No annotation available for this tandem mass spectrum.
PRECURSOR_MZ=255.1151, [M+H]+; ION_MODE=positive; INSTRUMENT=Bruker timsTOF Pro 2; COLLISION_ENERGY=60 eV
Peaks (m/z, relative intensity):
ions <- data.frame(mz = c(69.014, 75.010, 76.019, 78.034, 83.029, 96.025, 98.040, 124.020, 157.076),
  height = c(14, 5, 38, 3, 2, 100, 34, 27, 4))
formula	C12H15FN2O3
smiles	COC1CC(CO)N(C(=O)c2ccncc2F)C1
